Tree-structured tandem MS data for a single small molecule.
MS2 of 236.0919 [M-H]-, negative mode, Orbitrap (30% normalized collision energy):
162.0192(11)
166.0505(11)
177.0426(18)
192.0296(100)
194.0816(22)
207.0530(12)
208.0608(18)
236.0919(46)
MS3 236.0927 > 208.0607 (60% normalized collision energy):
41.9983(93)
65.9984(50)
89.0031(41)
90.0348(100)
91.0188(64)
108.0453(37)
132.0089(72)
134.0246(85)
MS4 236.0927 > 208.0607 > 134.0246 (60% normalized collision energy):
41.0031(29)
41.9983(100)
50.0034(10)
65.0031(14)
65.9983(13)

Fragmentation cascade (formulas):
C12H14NO4- -(C2H4)-> C10H10NO4- -(C3H6O2)-> C7H4NO2-
{"formula": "C12H15NO4", "smiles": "CCOc1cc(NC(C)=O)ccc1C(=O)OC", "name": "Ethopabate"}
